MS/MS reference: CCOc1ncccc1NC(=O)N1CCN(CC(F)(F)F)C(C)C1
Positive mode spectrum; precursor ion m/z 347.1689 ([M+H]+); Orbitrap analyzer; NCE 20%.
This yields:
dominant: [165.066 [C8H9N2O2+], 183.110 [C7H14F3N2+]]
intermediate: [137.035 [C6H5N2O2+], 209.090 [C8H12F3N2O+]]
minor: [347.169 [C15H22F3N4O2+]]
